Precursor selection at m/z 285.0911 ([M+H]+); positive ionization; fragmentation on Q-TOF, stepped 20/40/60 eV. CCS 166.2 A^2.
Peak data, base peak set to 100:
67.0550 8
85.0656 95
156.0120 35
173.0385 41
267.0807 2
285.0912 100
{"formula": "C12H16N2O4S", "smiles": "C(=O)(NCc1nc(C)c(C(=O)O)s1)C1CCCCO1"}
